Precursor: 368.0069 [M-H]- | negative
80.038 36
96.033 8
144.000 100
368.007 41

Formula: C14H16BrN3O2S
Fragments: 144.000 C4H4N2O2S-; 80.038 C4H4N2-
Groups: aniline nitrogen; sulfonamide; benzene ring; pyrazole; aryl bromide
Smiles: Cc1[nH]ncc1S(=O)(=O)N1CC(C)(C)c2cccc(Br)c21
Name: 7-bromo-3,3-dimethyl-1-[(5-methyl-1H-pyrazol-4-yl)sulfonyl]-2,3-dihydro-1H-indole
Instrument: Bruker timsTOF Pro 2
Collision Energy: stepped 20/40/60 eV
Ccs: 169.6
